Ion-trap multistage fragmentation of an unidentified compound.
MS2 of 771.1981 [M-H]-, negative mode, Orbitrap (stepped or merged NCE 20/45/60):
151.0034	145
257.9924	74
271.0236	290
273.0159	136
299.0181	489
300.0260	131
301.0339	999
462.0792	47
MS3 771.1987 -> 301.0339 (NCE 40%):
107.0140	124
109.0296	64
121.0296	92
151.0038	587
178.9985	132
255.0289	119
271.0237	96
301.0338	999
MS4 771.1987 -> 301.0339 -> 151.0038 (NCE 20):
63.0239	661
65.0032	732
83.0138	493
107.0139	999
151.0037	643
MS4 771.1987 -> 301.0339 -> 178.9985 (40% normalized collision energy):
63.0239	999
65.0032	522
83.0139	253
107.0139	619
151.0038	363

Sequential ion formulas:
C33H39O21- -(C18H30O14)-> C15H9O7-
formula	C33H40O21
smiles	CC1OC(Oc2c(-c3ccc(O)c(O)c3)oc3cc(OC4OC(CO)C(O)C(O)C4O)cc(O)c3c2=O)C(O)C(O)C1OC1OC(CO)C(O)C(O)C1O
